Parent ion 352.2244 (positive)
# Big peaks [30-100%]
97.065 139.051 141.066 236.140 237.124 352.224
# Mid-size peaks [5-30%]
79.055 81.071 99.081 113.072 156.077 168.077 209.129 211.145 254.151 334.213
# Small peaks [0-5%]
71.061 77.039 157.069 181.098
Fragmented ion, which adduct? [M+H]+. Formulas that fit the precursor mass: C17H34ClNO4 (-1.5 ppm), C18H29N3O4 (+3.8 ppm), C16H29N7S (-9.7 ppm); 26 CHNOPSFCl formulas within 10 ppm. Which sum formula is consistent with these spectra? C18H29N3O4. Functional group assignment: amide, alcohol, pyrazole. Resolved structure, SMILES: Cc1nn(C)c(OCC2CCCCO2)c1C(=O)NCCC1(O)CCC1. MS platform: Bruker timsTOF Pro 2. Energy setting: 20/40/60 eV combined.
